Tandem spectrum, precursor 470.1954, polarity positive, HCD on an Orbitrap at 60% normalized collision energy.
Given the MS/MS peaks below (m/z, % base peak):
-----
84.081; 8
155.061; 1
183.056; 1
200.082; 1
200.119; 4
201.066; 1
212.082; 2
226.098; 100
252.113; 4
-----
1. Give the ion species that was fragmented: [M+H]+
2. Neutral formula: C24H28ClN5O3
3. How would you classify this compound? Diazinanes / Piperazines
4. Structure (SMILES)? COc1cc(OC)c(NC(=O)Nc2ccc3nc(N4CCN(C)CC4)cc(C)c3c2)cc1Cl
